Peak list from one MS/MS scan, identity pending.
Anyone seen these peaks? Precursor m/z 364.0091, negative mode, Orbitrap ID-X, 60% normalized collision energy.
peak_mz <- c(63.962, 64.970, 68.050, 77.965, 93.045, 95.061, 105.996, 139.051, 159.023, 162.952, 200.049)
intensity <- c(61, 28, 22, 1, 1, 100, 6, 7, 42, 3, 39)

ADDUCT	[M-H]-
FRAGMENTS	159.023 C5H7N2O2S-, 95.061 C5H7N2-, 63.962 O2S-
FORMULA	C13H14Cl2FN3O2S
SMILES	O=S(=O)(NC(C)c1cc(F)c(Cl)cc1Cl)c1c(C)cnn1C
